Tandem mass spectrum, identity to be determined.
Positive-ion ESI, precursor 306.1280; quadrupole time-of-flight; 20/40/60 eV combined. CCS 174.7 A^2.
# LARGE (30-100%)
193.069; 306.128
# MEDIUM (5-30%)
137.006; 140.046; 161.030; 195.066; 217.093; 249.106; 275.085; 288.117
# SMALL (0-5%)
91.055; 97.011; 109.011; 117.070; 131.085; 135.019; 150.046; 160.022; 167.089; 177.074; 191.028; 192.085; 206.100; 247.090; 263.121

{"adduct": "[M+H]+", "neutral_mass": "305.1198", "precursor_ion": "C15H20N3O2S+", "fragments": "288.117 C15H18N3OS+; 249.106 C13H17N2OS+; 140.046 C5H6N3O2+", "neutral_losses": "H2O (water) to 288.117", "formula": "C15H19N3O2S", "rdbe": "8", "groups": "amide, thiophene", "smiles": "CNC(=O)Cc1noc(-c2cc3c(s2)CCC(C)(C)C3)n1"}
